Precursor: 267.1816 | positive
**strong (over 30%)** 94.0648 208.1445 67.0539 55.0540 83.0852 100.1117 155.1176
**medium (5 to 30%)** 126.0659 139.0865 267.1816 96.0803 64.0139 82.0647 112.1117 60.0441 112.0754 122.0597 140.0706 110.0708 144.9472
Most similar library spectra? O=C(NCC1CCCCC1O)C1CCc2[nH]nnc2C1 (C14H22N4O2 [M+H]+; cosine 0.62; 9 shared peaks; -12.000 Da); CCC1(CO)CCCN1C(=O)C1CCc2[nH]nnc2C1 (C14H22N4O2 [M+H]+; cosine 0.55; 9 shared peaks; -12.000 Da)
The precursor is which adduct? [M+H]+
Formula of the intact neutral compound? C13H22N4O2
Q: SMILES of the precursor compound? CC(C)CC(O)CNC(=O)Cn1cc(C2CC2)nn1
Instrument: Orbitrap ID-X
CE: NCE 30
